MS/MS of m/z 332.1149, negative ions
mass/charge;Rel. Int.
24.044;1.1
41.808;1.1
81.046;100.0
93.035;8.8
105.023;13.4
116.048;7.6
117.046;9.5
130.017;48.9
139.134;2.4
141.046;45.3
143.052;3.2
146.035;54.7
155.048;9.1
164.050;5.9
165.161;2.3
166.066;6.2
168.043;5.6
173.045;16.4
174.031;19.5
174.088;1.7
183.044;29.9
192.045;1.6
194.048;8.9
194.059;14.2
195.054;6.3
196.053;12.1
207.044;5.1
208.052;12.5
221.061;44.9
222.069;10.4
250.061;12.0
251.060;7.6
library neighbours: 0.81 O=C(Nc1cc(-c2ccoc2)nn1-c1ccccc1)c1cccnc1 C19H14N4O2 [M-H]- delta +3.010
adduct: [M-H]-
candidate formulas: C18H15N5O2 (-1.2 ppm), C9H23N3O8S (+4.8 ppm), C12H25F2NO3S2 (-6.7 ppm), C8H22ClFN7O2P (-7.0 ppm), C10H24NO9P (+9.9 ppm); 55 CHNOPSFCl formulas within 10 ppm
formula: C18H15N5O2
fragments: 250.061 C14H8N3O2-; 222.069 C13H8N3O-; 194.059 C13H8NO-; 174.031 C8H4N3O2-; 173.045 C8H5N4O-; 146.035 C7H4N3O-; 141.046 C9H5N2-; 81.046 C4H5N2-
smiles: Cn1nccc1C(=O)Nc1cc(-c2ccoc2)nn1-c1ccccc1
name: N-[3-(furan-3-yl)-1-phenyl-1H-pyrazol-5-yl]-1-methyl-1H-pyrazole-5-carboxamide
instrument: Bruker timsTOF Pro 2
collision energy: 60 eV
ccs: 182.0
